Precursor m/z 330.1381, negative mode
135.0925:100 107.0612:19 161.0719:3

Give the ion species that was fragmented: [M-H]-. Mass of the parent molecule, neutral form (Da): 331.1451. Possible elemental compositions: C18H22ClN3O (+0.7 ppm), C11H25NO10 (-7.5 ppm), C9H23F2N7S2 (+8.9 ppm), C10H23ClFN5O4 (+9.4 ppm); 45 CHNOPSFCl formulas within 10 ppm. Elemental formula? C18H22ClN3O. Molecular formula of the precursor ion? C18H21ClN3O-. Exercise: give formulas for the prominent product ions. 135.0925 C8H11N2-, 107.0612 C6H7N2-. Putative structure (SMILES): c1(C(C)(C)NC(=O)Cc2n[nH]c3c2CCCC3)cccc(Cl)c1. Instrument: Bruker timsTOF Pro 2. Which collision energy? 40 eV. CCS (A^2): 186.9.
